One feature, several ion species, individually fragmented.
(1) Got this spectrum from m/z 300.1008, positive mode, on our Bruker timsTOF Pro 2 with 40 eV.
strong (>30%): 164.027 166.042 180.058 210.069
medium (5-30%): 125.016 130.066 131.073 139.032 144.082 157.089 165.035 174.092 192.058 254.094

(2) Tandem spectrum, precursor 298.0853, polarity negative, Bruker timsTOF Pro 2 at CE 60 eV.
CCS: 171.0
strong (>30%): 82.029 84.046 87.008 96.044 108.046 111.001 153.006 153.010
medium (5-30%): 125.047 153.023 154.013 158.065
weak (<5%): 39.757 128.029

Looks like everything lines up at 299.0935 from 300.1008 as [M+H]+; 299.0926 from 298.0853 as [M-H]- neutral.
Molecular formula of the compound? C14H18ClNO4
Which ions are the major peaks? from the [M-H]- precursor, 153.010 C8H6ClO-; 111.001 C6H4Cl-; 96.044 C5H6NO-; 87.008 C3H3O3-; 82.029 C4H4NO-
Structure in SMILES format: CC(O)(CN1CCOC(c2cccc(Cl)c2)C1)C(=O)O
